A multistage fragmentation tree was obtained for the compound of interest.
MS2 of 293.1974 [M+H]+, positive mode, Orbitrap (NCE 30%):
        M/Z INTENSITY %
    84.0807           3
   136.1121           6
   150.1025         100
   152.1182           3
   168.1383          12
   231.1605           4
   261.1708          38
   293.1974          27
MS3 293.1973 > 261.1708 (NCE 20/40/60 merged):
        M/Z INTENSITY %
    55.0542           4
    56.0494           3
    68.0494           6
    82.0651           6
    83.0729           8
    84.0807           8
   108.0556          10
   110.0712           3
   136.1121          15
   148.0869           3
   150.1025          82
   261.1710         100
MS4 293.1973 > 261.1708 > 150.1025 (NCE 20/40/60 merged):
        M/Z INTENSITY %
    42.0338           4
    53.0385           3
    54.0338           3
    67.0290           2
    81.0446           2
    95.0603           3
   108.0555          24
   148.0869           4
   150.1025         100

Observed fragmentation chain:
C15H25N4O2+ -(CH4O)-> C14H21N4O+ -(C6H9NO)-> C8H12N3+
- State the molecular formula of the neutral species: C15H24N4O2
- Annotated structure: COC1CCCN(C2CCCN(c3cnn(C)c3)C2=O)C1
- Best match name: 3-methoxy-1'-(1-methyl-1H-pyrazol-4-yl)-[1,3'-bipiperidin]-2'-one
